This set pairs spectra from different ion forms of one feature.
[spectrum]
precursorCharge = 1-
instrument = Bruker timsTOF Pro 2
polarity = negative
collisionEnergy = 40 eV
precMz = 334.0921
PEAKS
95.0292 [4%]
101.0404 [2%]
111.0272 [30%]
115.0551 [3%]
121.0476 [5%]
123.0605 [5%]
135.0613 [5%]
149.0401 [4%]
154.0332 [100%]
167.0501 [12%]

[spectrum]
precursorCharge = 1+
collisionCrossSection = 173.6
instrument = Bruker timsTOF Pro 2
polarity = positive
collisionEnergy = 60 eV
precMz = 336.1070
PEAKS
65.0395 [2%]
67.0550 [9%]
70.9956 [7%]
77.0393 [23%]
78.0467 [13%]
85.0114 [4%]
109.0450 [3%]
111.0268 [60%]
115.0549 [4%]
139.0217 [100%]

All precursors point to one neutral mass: 335.0994 from 334.0921 as [M-H]-, 335.0997 from 336.1070 as [M+H]+.
1. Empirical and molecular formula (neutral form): C17H18FNO3S
2. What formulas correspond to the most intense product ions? from the [M-H]- precursor, 154.0332 C7H8NOS-; 135.0613 C9H8F-; 123.0605 C8H8F-; 121.0476 C8H6F-; 111.0272 C6H7S-
3. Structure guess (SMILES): Cc1cc(C(=O)NCC(Cc2cccc(F)c2)C(=O)O)c(C)s1
4. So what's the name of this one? 3-[(2,5-dimethylthiophen-3-yl)formamido]-2-[(3-fluorophenyl)methyl]propanoic acid
